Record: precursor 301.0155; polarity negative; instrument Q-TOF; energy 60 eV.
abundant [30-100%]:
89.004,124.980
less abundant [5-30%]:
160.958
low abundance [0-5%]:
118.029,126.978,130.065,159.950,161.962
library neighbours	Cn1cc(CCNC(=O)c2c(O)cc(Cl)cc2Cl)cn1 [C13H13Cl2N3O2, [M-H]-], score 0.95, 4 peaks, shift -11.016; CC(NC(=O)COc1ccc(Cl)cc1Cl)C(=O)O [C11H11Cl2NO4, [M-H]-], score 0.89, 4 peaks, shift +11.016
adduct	[M-H]-
formula	C12H12Cl2N2O3
fragments	160.958 C6H3Cl2O-, 124.980 C6H2ClO-, 89.004 C6HO-
smiles	O=C(c1c(O)cc(Cl)cc1Cl)N1CC(CC(N)=O)C1
